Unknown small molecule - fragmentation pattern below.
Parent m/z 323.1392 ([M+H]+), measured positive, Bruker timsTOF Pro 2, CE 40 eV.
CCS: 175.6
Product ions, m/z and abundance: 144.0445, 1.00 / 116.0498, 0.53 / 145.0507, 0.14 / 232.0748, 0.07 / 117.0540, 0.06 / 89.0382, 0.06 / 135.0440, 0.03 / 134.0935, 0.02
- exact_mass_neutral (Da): 322.1317
- State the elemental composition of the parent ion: C19H19N2O3+
- What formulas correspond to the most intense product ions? 232.0748 C16H10NO+; 144.0445 C9H6NO+; 116.0498 C8H6N+; 89.0382 C7H5+
- Give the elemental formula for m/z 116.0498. C8H6N+
- Lost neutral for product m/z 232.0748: C3H9NO2
- From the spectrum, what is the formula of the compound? C19H18N2O3
- From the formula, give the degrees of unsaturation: 12
- Detected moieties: ester; amide; benzene ring; indole
- Report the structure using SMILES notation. c1ccc(C(=O)NC(C(=O)OCC)c2ccccc2)c2[nH]ccc12
